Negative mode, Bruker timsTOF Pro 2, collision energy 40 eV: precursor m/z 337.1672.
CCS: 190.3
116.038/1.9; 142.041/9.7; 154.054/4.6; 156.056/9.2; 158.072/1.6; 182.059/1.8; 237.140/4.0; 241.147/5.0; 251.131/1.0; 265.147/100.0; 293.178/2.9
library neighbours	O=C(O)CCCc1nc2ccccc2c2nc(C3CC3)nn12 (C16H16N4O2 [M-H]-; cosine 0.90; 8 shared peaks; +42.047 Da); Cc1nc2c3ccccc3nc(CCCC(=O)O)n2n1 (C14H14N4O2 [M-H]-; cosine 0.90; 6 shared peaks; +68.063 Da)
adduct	[M-H]-
formula	C19H22N4O2
precursor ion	C19H21N4O2-
groups	carboxylic acid; benzene ring; pyrimidine
smiles	O=C(O)CCCc1nc2ccccc2c2nc(C3CCCCC3)nn12
name	4-{2-cyclohexyl-[1,2,4]triazolo[1,5-c]quinazolin-5-yl}butanoic acid
